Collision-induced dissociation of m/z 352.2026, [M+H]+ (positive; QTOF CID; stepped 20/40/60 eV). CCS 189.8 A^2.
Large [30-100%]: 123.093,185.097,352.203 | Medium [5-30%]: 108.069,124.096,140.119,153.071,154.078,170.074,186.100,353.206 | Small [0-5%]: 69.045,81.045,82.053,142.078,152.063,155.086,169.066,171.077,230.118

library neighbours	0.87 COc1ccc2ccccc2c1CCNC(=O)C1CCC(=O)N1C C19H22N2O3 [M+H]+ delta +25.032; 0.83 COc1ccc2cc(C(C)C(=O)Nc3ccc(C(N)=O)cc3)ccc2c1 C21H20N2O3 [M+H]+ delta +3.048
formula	C21H25N3O2
groups	amide; methoxy; benzene ring; imidazole
smiles	COc1ccc2cc(C(C)C(=O)NC(c3ncc[nH]3)C(C)C)ccc2c1
